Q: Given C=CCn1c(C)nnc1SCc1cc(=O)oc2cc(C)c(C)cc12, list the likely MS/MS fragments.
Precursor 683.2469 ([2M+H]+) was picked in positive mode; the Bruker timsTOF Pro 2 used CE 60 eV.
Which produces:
116.028	11
122.071	5
124.088	13
140.028	27
159.082	14
183.118	8
187.075	6
199.112	16
219.048	17
227.107	44
268.110	7
314.133	6
342.127	100
